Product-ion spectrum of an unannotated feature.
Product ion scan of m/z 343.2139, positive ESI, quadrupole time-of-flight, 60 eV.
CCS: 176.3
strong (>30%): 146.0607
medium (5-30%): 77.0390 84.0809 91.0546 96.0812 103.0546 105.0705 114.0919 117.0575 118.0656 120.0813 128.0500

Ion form [M+H]+; neutral M computed as 343.2139 - 1.0073 = 342.2066.
Within 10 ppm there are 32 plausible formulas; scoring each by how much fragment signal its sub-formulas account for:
C19H26N4O2 +3.1 ppm, 100%
C14H27ClN8 +5.6 ppm, 88%
C12H23FN10O +7.6 ppm, 97%
With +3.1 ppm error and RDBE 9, C19H26N4O2 fits the fragments better than the alternatives.
Top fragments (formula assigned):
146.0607 C9H8NO+, loss of C10H19N3O
120.0813 C8H10N+, loss of C11H17N3O2
114.0919 C6H12NO+, loss of C13H15N3O
105.0705 C8H9+, loss of C11H18N4O2
103.0546 C8H7+, loss of C11H20N4O2
91.0546 C7H7+, loss of C12H20N4O2; benzyl/tropylium
84.0809 C5H10N+, loss of C14H17N3O2
Fragment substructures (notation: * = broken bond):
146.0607 *Cc1cccc(CNC(*)=O)c1
120.0813 *Cc1cccc(CN*)c1
114.0919 *N1CCCC1(C)CO
105.0705 *Cc1cccc(C*)c1
Formula C19H26N4O2 - structure Cc1nccn1Cc1cccc(CNC(=O)N2CCCC2(C)CO)c1.
